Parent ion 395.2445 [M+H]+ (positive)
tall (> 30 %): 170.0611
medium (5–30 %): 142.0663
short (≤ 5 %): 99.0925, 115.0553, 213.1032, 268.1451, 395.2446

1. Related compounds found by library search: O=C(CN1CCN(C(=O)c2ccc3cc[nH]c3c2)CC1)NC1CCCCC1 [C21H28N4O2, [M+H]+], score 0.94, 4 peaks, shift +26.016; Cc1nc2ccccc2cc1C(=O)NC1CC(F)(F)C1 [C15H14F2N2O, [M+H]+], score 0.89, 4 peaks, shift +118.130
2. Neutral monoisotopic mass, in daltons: 394.2369
3. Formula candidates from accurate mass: C20H39FO2S2 (-0.8 ppm), C23H30N4O2 (+0.9 ppm), C18H31ClN8 (+3.1 ppm), C18H28F2N8 (-8.3 ppm); 45 CHNOPSFCl formulas within 10 ppm
4. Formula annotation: C23H30N4O2
5. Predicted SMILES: Cc1ccc2cccc(C(=O)N3CCN(CC(=O)NC4CCCCC4)CC3)c2n1
6. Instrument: Bruker timsTOF Pro 2
7. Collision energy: 40 eV
8. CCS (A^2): 196.5
